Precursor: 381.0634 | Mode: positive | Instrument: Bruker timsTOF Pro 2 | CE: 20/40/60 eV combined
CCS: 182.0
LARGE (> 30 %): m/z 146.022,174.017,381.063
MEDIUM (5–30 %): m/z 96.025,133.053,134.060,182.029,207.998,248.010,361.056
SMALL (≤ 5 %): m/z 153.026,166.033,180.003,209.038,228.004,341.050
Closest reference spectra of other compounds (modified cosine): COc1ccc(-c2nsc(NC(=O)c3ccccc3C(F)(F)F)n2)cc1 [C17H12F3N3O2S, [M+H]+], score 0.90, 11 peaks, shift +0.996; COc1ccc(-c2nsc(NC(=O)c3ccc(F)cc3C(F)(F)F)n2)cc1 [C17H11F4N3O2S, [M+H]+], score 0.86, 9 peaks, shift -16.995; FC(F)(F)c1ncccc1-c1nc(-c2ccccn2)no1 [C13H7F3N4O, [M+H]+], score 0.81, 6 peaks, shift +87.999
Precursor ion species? [M+H]+
Empirical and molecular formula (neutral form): C16H11F3N4O2S
Annotate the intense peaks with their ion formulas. 361.056 C16H11F2N4O2S+; 341.050 C16H10FN4O2S+; 174.017 C7H3F3NO+; 146.022 C6H3F3N+
RDBE: 12
Identify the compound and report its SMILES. COc1ccc(-c2nsc(NC(=O)c3cccnc3C(F)(F)F)n2)cc1
